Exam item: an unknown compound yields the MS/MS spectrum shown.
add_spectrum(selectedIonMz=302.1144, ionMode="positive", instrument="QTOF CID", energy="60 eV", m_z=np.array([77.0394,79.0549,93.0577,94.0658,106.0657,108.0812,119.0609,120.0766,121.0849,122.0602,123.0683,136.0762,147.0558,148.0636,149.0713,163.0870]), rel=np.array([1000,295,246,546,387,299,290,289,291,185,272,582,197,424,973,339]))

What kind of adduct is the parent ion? [M+H]+
Mass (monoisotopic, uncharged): 301.1063
Ion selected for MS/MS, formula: C15H16N3O4+
Product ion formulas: 136.0762 C8H10NO+; 106.0657 C7H8N+; 94.0658 C6H8N+
Annotation, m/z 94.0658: C6H8N+
Neutral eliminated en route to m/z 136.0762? C7H6N2O3
Molecular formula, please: C15H15N3O4
What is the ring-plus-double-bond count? 10
Contained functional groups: methoxy; pyridine; furan
Suggested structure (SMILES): COc1c(C)cnc(Cn2nc(-c3ccco3)oc2=O)c1C
